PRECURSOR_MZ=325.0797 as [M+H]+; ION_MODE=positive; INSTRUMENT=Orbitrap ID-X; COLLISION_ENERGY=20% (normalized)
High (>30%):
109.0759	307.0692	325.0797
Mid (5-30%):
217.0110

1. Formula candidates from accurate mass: C15H11F3N2O3 (+0.8 ppm), C19H14FO2P (+2.7 ppm), C10H15ClF2N6S (-3.5 ppm); 48 CHNOPSFCl formulas within 5 ppm
2. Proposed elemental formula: C15H11F3N2O3
3. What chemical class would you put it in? Benzene and substituted derivatives / Trifluoromethylbenzenes
4. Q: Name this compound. 2-((6-Methylpyridin-2-yl)carbamoyl)-5-(trifluoromethyl)benzoic acid
5. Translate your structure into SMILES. Cc1cccc(NC(=O)c2ccc(C(F)(F)F)cc2C(=O)O)n1
